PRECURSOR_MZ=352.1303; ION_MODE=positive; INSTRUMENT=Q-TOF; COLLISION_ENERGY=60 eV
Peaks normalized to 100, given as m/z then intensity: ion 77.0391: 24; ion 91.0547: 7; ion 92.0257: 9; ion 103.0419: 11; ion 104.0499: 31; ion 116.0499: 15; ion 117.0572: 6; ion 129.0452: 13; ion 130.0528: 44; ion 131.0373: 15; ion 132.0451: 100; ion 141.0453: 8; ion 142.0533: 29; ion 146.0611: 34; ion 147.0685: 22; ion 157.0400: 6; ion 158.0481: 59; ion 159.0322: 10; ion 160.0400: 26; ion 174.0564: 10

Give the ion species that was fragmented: [M+H]+
What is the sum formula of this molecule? C19H17N3O4
What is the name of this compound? N-(2-methoxyphenyl)-1-(4-methoxyphenyl)-4-oxo-1,4-dihydropyridazine-3-carboxamide
Compound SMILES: COc1ccc(-n2ccc(=O)c(C(=O)Nc3ccccc3OC)n2)cc1
